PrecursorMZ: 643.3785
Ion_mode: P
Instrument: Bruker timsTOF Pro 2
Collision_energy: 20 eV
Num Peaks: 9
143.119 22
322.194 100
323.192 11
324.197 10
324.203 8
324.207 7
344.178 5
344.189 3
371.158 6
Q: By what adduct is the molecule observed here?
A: [2M+H]+
Q: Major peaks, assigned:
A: 143.119 C7H15N2O+
Q: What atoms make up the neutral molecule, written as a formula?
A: C17H24FN3O2
Q: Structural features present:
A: amide; urea; benzene ring; piperidine; aryl fluoride
Q: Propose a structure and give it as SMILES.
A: Cc1cc(F)ccc1CCNC(=O)NCC(=O)N1CCCCC1
